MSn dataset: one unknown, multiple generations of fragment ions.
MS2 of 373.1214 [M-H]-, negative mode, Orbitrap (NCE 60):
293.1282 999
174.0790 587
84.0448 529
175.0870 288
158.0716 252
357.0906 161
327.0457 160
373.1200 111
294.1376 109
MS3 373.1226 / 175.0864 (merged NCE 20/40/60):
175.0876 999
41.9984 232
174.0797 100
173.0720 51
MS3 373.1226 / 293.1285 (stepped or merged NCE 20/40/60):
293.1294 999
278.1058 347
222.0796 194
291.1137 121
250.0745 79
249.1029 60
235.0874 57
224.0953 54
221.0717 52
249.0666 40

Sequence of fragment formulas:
C19H21N2O4S-, minus C9H10O3S gives C10H11N2O-
{"formula": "C19H22N2O4S", "smiles": "COc1cc(C)c(C)cc1S(=O)(=O)Nc1ccc(N2CCCC2=O)cc1"}
